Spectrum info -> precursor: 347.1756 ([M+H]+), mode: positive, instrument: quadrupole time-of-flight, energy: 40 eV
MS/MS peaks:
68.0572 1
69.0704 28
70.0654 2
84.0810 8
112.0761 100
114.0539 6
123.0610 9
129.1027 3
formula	C14H26N4O4S
smiles	O=C(N1CCCCC1)N1CCN(S(=O)(=O)N2CCOCC2)CC1
